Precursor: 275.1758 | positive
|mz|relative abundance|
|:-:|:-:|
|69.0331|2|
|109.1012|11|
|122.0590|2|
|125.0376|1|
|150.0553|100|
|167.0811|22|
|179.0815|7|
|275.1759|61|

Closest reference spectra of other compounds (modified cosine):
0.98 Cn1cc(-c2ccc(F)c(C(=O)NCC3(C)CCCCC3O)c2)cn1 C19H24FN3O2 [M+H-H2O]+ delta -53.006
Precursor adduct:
[M+H-H2O]+
Which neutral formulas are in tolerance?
C16H24N2O3 (+1.4 ppm), C10H25N6O2P (+4.9 ppm), C15H29ClO3 (-4.9 ppm), C14H21FN6 (-7.1 ppm); 13 CHNOPSFCl formulas within 10 ppm
Give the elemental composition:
C16H24N2O3
Formula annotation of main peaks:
179.0815 C9H11N2O2+; 167.0811 C8H11N2O2+; 150.0553 C8H8NO2+; 109.1012 C8H13+
From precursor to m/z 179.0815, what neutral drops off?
C7H12
Enter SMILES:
Cc1noc(C2CC2)c1C(=O)NCC(O)C1CCCCC1
Name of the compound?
N-(2-cyclohexyl-2-hydroxyethyl)-5-cyclopropyl-3-methyl-1,2-oxazole-4-carboxamide
Instrument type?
Bruker timsTOF Pro 2
Energy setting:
20 eV
Collision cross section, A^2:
166.5
